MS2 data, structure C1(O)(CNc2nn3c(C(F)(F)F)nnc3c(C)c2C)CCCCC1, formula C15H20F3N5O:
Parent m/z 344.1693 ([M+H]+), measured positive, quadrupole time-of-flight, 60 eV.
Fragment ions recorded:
strong (> 30 %) | 77.039 / 90.015 / 91.055 [C7H7+] / 169.058 / 170.055 / 197.064 [C8H7F2N4+] / 212.074 [C8H8F2N5+] / 232.081 [C8H9F3N5+] / 242.066 [C9H7F3N5+]
medium (5–30 %) | 107.061 / 217.070 [C8H8F3N4+] / 244.080 [C9H9F3N5+]
Ion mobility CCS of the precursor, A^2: 179.2
